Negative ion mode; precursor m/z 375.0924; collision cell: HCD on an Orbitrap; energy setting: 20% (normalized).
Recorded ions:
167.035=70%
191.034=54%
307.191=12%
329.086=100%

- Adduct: [M+HCOO]-
- Predicted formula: C14H18O9
- Candidate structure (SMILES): CC(=O)c1c(O)cc(OC2OC(CO)C(O)C(O)C2O)cc1O
- Compound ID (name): Phloracetophenone 4'-O-glucoside
